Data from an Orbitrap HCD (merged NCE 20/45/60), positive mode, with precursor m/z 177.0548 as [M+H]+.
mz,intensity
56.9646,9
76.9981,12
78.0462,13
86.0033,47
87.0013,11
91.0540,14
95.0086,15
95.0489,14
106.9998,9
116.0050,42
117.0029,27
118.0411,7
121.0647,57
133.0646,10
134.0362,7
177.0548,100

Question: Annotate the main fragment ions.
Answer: 134.0362 C8H6O2+, 133.0646 C9H9O+, 118.0411 C8H6O+
Question: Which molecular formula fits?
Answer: C10H8O3
Question: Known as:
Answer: 7-Methoxycoumarin
Question: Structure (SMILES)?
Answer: COc1ccc2ccc(=O)oc2c1
